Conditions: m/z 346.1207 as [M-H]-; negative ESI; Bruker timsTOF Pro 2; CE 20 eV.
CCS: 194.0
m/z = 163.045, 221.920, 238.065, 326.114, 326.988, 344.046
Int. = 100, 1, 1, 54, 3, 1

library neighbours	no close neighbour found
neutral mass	347.1281
candidate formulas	C17H18FN3O4 (-0.5 ppm), C10H21N9OS2 (-8.8 ppm), C13H24ClF2NO5 (-9.0 ppm); 77 CHNOPSFCl formulas within 10 ppm
formula	C17H18FN3O4
smiles	COC1(c2nnc(COc3ccc4[nH]c(C)cc4c3F)o2)CCOC1
